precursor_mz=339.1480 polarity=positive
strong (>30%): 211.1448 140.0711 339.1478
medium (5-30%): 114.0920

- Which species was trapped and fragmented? [M+H]+
- Composition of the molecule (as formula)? C17H23ClN2O3
- Report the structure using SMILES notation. C(NC(=O)N1CC2CCC(C1)O2)C(CC)Oc1ccccc1Cl
- Which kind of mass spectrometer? Bruker timsTOF Pro 2
- CE: 20 eV
- Collision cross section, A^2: 179.3
